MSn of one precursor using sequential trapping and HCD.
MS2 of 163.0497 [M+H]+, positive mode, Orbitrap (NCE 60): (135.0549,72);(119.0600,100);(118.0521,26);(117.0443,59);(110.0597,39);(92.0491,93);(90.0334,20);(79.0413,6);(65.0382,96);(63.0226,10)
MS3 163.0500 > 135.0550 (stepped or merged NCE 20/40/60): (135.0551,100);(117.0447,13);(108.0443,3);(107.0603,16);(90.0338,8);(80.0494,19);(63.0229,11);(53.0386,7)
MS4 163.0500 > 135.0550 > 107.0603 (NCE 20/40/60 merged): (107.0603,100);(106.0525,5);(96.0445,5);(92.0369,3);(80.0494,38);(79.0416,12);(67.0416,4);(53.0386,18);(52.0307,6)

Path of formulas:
C8H7N2O2+ -(CO)-> C7H7N2O+ -(CO)-> C6H7N2+
Formula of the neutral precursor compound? C8H6N2O2. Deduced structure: O=C(O)c1cnc2[nH]ccc2c1.
